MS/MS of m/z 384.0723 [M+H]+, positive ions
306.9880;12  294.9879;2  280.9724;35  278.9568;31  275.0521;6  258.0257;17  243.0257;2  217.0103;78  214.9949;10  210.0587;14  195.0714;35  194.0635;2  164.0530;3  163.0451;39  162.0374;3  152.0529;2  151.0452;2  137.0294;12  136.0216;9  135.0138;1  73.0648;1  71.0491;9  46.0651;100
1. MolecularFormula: C12H21N3O5S3
2. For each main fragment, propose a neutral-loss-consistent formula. 306.9880 C9H11N2O4S3+; 280.9724 C7H9N2O4S3+; 278.9568 C7H7N2O4S3+; 258.0257 C10H12NO3S2+; 217.0103 C7H9N2O2S2+; 214.9949 C7H7N2O2S2+; 137.0294 C7H7NS+; 46.0651 C2H8N+
3. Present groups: methoxy, secondary amine, sulfonamide, thiophene
4. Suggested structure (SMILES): CCNC1CN(CCCOC)S(=O)(=O)c2sc(S(N)(=O)=O)cc21
5. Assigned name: Brinzolamide
6. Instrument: Orbitrap ID-X
7. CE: NCE 30
